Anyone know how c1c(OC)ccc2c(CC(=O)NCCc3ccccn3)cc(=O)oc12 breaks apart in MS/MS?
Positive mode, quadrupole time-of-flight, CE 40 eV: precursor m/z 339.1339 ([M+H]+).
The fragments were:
# dominant (over 30%)
217.050 [C12H9O4+], 106.066 [C7H8N+]
# intermediate (5 to 30%)
161.060 [C10H9O2+], 149.070 [C8H9N2O+], 145.066 [C10H9O+], 123.092 [C7H11N2+]
# minor (up to 5%)
189.056 [C11H9O3+], 94.066 [C6H8N+]
Collision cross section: 181.4
